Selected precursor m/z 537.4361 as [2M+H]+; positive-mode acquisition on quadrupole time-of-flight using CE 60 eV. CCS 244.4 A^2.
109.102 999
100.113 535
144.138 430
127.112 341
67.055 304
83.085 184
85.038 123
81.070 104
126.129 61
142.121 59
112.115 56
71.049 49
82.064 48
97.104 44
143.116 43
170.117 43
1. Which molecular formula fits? C15H28N2O2
2. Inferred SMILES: CCC1(CNC(=O)NCC2CCOC2C(C)C)CC1
3. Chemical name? 3-[(1-ethylcyclopropyl)methyl]-1-{[(2R,3R)-2-(propan-2-yl)oxolan-3-yl]methyl}urea
